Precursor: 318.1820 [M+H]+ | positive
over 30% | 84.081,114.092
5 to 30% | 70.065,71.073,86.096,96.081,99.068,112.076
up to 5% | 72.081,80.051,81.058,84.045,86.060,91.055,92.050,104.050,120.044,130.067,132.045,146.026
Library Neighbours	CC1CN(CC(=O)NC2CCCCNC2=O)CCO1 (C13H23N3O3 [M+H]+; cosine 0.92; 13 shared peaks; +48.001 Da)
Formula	C17H23N3O3
Precursor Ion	C17H24N3O3+
Rdbe	8
Groups	amide, tertiary amine, benzene ring, morpholine
Smiles	c1c(NC(=O)CN2CCOC(C)C2)cccc1C(=O)NC1CC1
Name	N-cyclopropyl-3-[2-(2-methylmorpholin-4-yl)acetamido]benzamide
Instrument	Bruker timsTOF Pro 2
Collision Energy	60 eV
Ccs	183.0
